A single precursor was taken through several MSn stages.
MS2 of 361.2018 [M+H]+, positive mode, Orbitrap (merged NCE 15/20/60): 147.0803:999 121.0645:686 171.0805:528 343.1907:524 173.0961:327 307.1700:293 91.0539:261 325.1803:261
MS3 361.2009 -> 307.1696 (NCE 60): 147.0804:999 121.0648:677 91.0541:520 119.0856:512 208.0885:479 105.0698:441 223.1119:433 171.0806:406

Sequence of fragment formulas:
C21H29O5+ -(H6O3)-> C21H23O2+
Formula	C21H28O5
Name	prednisolone
Smiles	CC12C=CC(=O)C=C1CCC1C2C(O)CC2(C)C1CCC2(O)C(=O)CO
